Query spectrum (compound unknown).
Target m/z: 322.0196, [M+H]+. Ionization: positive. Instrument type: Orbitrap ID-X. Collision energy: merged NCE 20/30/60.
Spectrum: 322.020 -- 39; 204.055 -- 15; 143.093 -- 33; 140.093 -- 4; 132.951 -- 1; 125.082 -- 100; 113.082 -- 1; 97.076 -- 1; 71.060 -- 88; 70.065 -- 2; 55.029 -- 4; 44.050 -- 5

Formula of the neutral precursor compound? C9H12ClN5O2S2. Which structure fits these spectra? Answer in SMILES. CN(C)c1n[nH]c(CNS(=O)(=O)c2sccc2Cl)n1.
